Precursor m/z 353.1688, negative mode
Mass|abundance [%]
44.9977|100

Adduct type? [M+HCOO]-
Formula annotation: C14H23F3N2O2
Structural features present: urea, trifluoromethyl
Translate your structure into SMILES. O=C(NCC1CCCC(C(F)(F)F)C1)NCC1CCCO1
Instrument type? Orbitrap ID-X
Energy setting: NCE 15
